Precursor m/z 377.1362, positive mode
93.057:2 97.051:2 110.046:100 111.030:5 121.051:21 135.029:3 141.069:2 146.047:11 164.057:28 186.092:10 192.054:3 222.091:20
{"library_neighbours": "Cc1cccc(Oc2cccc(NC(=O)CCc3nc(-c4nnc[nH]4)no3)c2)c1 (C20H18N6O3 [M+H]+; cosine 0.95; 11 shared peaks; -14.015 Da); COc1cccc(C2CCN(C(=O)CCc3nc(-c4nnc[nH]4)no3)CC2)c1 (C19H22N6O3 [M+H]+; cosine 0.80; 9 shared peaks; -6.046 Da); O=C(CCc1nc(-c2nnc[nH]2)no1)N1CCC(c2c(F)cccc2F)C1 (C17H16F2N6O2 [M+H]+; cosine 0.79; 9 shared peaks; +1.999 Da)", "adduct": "[M+H]+", "formula": "C19H16N6O3", "rdbe": "15", "smiles": "O=C(CCc1nc(-c2nnc[nH]2)no1)Nc1ccc(Oc2ccccc2)cc1", "name": "N-(4-phenoxyphenyl)-3-[3-(4H-1,2,4-triazol-3-yl)-1,2,4-oxadiazol-5-yl]propanamide", "instrument": "Bruker timsTOF Pro 2", "collision_energy": "40 eV", "ccs": "199.6"}
